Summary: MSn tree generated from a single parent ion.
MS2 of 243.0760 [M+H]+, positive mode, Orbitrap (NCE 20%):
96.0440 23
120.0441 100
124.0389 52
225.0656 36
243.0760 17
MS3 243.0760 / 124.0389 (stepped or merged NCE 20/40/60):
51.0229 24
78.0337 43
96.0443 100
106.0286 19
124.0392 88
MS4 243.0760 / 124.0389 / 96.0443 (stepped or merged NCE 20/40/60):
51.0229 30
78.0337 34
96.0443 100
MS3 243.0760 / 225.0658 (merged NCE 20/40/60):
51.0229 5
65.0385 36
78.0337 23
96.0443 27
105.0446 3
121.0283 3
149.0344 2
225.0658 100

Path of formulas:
C13H11N2O3+, minus H2O gives C13H9N2O2+
Formula	C13H10N2O3
Smiles	O=C(O)c1ccc(NC(=O)c2ccccn2)cc1
Name	4-(pyridine-2-amido)benzoic acid
